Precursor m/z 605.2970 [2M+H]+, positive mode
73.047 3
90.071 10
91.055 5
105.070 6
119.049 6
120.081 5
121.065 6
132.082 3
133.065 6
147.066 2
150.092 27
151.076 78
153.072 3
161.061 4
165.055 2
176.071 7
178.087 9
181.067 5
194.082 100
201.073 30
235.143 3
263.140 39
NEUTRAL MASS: 302.1442
FORMULA: C14H20F2N2O3
FRAGMENTS: 201.073 C10H11F2O2+, 194.082 C10H12NO3+, 176.071 C10H10NO2+, 151.076 C9H11O2+, 150.092 C9H12NO+
GROUPS: methoxy, urea, benzene ring
SMILES: N(CCc1ccc(OC)c(OC(F)F)c1)C(=O)NCCC
NAME: 1-{2-[3-(difluoromethoxy)-4-methoxyphenyl]ethyl}-3-propylurea
INSTRUMENT: Bruker timsTOF Pro 2
COLLISION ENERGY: 60 eV
CCS: 232.2
